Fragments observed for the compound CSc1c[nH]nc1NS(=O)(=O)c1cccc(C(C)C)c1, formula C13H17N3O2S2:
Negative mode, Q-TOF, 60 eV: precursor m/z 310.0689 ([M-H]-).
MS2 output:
{"mz": [183.0463, 151.0582, 135.0337, 119.0838, 119.0486, 112.0029, 111.9972, 95.9781, 84.9859, 81.9748, 69.9754, 63.9623],
 "abundance": [15, 55, 3, 4, 3, 11, 69, 49, 9, 100, 3, 19]}
CCS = 170.0
